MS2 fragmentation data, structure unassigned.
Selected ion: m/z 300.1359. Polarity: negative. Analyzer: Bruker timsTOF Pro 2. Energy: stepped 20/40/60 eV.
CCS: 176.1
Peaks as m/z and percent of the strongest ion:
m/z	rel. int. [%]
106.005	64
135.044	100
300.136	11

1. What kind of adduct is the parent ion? [M-H]-
2. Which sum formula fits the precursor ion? C16H18N3O3-
3. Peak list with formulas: 135.044 C8H7O2-; 106.005 C4N3O-
4. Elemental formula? C16H19N3O3
5. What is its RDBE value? 9
6. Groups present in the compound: methoxy, nitrile, benzene ring
7. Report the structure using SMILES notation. c1(OC)ccc(CCNc2oc(CC)nc2C#N)cc1OC
